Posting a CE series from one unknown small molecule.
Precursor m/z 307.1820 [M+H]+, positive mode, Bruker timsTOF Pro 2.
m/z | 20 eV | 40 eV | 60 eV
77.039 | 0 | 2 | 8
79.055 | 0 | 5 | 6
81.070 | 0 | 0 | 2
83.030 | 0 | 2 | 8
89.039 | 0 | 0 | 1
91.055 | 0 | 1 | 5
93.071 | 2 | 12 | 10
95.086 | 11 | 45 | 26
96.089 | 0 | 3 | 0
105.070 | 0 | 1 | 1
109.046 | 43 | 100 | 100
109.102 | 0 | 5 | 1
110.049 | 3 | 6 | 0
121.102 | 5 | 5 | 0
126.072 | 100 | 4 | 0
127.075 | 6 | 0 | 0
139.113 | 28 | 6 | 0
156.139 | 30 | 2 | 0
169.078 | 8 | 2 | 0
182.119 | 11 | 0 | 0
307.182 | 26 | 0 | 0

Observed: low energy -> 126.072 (C7H9FN+) base peak; high energy -> 109.046 (C7H6F+) base peak.
Exercise: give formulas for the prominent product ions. 182.119 C10H16NO2+, 156.139 C9H18NO+, 139.113 C9H15O+, 126.072 C7H9FN+, 109.046 C7H6F+, 95.086 C7H11+. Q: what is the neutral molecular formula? C17H23FN2O2. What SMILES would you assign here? O=C(NCc1ccccc1F)NC1CCCC12CCOCC2. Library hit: 1-[(2-fluorophenyl)methyl]-3-{8-oxaspiro[4.5]decan-1-yl}urea.
